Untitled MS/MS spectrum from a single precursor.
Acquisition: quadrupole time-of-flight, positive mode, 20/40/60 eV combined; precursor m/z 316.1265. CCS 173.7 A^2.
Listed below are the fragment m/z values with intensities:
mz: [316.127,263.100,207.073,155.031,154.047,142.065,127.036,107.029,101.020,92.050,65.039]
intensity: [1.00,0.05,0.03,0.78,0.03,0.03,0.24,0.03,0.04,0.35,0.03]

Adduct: [M+H]+
Formula: C17H15F2N3O
Smiles: Fc1cc(F)c(C)cc1C(=O)N(CCC#N)Cc1cccnc1
